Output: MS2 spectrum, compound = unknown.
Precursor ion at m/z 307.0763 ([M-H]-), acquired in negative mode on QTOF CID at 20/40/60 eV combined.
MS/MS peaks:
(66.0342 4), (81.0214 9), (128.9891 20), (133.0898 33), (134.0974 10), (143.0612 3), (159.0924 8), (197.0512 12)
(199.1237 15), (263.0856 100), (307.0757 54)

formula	C14H16N2O4S
smiles	[nH]1cc(S(=O)(=O)Nc2cccc(C(C)C)c2)cc1C(=O)O
